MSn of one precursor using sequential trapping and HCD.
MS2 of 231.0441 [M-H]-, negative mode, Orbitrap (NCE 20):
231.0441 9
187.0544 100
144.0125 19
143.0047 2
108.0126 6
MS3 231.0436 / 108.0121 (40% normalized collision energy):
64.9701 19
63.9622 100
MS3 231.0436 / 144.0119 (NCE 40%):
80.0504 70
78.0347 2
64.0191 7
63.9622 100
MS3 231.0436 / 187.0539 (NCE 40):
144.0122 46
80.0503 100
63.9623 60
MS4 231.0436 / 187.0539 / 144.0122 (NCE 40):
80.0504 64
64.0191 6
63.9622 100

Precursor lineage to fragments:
C8H11N2O4S-, minus C6H5NO2 gives C2H6NO2S-
C8H11N2O4S-, minus C3H5NO2 gives C5H6NO2S-
C8H11N2O4S-, minus CO2 gives C7H11N2O2S-, minus C2H5N gives C5H6NO2S-
{"formula": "C8H12N2O4S", "smiles": "c1c(S(=O)(=O)N(C)C)cn(C)c1C(=O)O"}
